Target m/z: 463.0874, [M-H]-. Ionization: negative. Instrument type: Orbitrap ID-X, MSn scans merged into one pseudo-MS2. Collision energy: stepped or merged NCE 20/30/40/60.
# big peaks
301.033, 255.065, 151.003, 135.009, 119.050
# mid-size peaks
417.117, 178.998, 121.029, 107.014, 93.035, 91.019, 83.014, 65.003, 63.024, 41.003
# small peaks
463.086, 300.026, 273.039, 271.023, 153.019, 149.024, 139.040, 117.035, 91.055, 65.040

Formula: C21H20O12
Smiles: c1cc(-c2oc3cc(O)cc(O)c3c(=O)c2O)cc(O)c1OC1OC(CO)C(O)C(O)C1O
Name: Spiraeoside
Reported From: Allium cepa, Filipendula ulmaria, Pseudognaphalium affine and others
